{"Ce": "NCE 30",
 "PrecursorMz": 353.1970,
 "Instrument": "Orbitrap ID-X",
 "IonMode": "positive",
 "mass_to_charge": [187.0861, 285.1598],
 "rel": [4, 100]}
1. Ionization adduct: [M+H]+
2. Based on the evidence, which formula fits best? C20H24N4O2
3. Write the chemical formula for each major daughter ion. 285.1598 C17H21N2O2+; 187.0861 C11H11N2O+
4. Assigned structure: Cc1oc(-c2ccc(NC(=O)CC(C)(C)C)cc2)nc1Cn1cccn1
5. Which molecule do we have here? 3,3-DIMETHYL-N-(4-{5-METHYL-4-[(1H-PYRAZOL-1-YL)METHYL]-1,3-OXAZOL-2-YL}PHENYL)BUTANAMIDE
